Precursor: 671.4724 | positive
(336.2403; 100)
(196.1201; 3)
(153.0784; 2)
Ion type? [2M+H]+
Which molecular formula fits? C17H29N5O2
Can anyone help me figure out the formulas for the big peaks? 336.2403 C17H30N5O2+; 196.1201 C8H14N5O+
Ring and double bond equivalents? 6
Propose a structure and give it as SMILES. CCCCC(CC)CC(=O)N(C)Cc1nnc2n1CCN(C)C2=O
Instrument: Bruker timsTOF Pro 2
Collision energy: stepped 20/40/60 eV
CCS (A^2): 263.1
